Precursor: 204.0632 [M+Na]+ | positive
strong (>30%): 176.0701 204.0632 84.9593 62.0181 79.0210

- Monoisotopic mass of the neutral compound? 181.0739
- Formulas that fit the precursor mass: C9H11NO3 (+0.5 ppm), C7H13F2NS (+1.7 ppm)
- Formula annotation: C9H11NO3
- Ring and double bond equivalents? 5
- Instrument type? Orbitrap ID-X
- Energy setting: 30% (normalized)
